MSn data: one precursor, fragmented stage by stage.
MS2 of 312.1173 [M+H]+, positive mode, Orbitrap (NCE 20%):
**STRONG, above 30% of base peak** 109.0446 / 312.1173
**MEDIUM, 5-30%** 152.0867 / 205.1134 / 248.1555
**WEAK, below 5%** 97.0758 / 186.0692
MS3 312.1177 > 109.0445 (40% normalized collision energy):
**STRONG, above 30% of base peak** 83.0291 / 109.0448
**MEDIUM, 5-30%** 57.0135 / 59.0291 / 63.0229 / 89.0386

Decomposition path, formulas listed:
C14H19FN3O2S+ -(C7H13N3O2S)-> C7H6F+
Formula	C14H18FN3O2S
Smiles	Cc1cc(C)n(CCNS(=O)(=O)Cc2cccc(F)c2)n1
